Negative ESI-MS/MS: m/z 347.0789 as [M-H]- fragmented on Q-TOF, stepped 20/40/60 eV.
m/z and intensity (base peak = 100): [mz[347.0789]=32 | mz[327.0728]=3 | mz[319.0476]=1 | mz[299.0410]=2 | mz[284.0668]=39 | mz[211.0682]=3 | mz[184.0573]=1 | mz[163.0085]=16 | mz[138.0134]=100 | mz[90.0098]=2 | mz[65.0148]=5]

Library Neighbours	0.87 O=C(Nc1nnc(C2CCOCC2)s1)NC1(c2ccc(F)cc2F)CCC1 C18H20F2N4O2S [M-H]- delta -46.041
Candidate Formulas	C16H14F2N4OS (+1.5 ppm), C17H17ClN2O4 (-4.3 ppm), C17H23Cl2FS (-5.7 ppm), C16H9FN8O (-6.2 ppm), C17H15F2N2O2P (+6.5 ppm); 108 CHNOPSFCl formulas within 10 ppm
Formula	C16H14F2N4OS
Precursor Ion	C16H13F2N4OS-
Fragments	284.0668 C15H11FN3S-; 163.0085 C6H3N4S-; 138.0134 C5H4N3S-
Smiles	Cc1nsc(NC(=O)NC2(c3c(F)cccc3F)CCC2)c1C#N
